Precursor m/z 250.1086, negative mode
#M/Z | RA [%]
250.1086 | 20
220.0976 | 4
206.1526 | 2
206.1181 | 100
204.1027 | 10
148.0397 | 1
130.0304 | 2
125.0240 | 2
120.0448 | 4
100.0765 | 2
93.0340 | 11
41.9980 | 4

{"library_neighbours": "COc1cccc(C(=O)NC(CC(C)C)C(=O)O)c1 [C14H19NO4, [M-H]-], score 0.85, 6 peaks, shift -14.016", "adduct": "[M-H]-", "candidate_formulas": "C13H17NO4 (+0.5 ppm), C8H18ClN5O2 (+3.9 ppm), C7H18N5O3P (+4.6 ppm), C14H13N5 (-4.9 ppm); 6 CHNOPSFCl formulas within 5 ppm", "formula": "C13H17NO4", "precursor_ion": "C13H16NO4-", "fragments": "206.1181 C12H16NO2-; 204.1027 C12H14NO2-; 93.0340 C6H5O-", "groups": "carboxylic acid; amide; phenol; benzene ring", "smiles": "CC(C)(C)C(=O)NC(C(=O)O)c1ccc(O)cc1", "instrument": "Orbitrap ID-X", "collision_energy": "NCE 15/20/60 merged"}
